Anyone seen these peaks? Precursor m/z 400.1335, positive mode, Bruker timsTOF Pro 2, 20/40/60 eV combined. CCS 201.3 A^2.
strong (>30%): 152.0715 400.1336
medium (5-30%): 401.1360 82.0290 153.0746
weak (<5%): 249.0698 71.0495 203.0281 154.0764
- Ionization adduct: [M+H]+
- Possible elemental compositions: C13H21N9O2S2 (+0.7 ppm), C10H25ClF3N7S2 (+2.2 ppm), C20H21N3O4S (+2.4 ppm), C19H23ClFNO5 (+3.4 ppm), C23H15F2N5 (-8.3 ppm); 147 CHNOPSFCl formulas within 10 ppm
- Candidate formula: C20H21N3O4S
- What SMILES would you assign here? CCOC(=O)c1sc(NC(=O)c2c(C)noc2C(C)C)nc1-c1ccccc1
